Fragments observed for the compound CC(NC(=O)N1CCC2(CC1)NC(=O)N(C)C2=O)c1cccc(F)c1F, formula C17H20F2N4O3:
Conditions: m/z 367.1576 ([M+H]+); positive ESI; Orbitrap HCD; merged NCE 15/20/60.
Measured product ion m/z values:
- over 30%: 110.0600 [C6H8NO+], 184.1080 [C8H14N3O2+], 210.0874 [C9H12N3O3+], 227.1138 [C9H15N4O3+], 228.0979
- 5 to 30%: 56.0131 [C2H2NO+], 82.0650 [C5H8N+], 109.0760 [C6H9N2+], 112.0756 [C6H10NO+], 121.0447 [C8H6F+], 125.0708 [C6H9N2O+], 139.0502 [C6H7N2O2+], 141.0510 [C8H7F2+], 153.0658 [C7H9N2O2+], 182.0561 [C7H8N3O3+], 367.1564 [C17H21F2N4O3+]
